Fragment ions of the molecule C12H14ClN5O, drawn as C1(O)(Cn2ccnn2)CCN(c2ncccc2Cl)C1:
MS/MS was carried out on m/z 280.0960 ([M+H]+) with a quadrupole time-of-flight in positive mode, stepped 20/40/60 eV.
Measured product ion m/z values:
76.019	10	C5H2N+
78.034	5	C5H4N+
105.045	5	C6H5N2+
111.995	50	C5H3ClN+
114.011	4	C5H5ClN+
128.014	3
129.022	7	C5H6ClN2+
141.022	76	C6H6ClN2+
151.019	3
153.022	5	C7H6ClN2+
155.037	4	C7H8ClN2+
157.077	4	C10H9N2+
165.023	4	C8H6ClN2+
178.032	5
181.053	10	C9H10ClN2+
193.053	100	C10H10ClN2+
211.064	4	C10H12ClN2O+
262.086	3	C12H13ClN5+
280.096	37	C12H15ClN5O+
Collision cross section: 154.8
